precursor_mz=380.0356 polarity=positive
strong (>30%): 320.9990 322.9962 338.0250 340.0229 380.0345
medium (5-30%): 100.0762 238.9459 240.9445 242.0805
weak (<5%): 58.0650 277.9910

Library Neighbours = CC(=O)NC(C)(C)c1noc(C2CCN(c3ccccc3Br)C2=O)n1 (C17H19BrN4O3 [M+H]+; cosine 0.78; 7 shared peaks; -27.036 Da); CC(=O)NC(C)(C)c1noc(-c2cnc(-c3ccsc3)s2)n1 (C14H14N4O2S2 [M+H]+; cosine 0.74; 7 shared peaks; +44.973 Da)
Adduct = [M+H]+
Neutral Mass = 379.0280
Formula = C14H14BrN5O3
Fragments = 338.0250 C12H13BrN5O2+, 320.9990 C12H10BrN4O2+, 100.0762 C5H10NO+
Neutral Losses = C2H2O (ketene) to 338.0250
Groups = amide, benzene ring, imidazole, aryl bromide
Smiles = CC(=O)NC(C)(C)c1noc(-c2cc(Br)cc3[nH]c(=O)[nH]c23)n1
Name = N-{2-[5-(6-bromo-2-oxo-2,3-dihydro-1H-1,3-benzodiazol-4-yl)-1,2,4-oxadiazol-3-yl]propan-2-yl}acetamide
Instrument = Bruker timsTOF Pro 2
Collision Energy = 20 eV
Ccs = 181.3
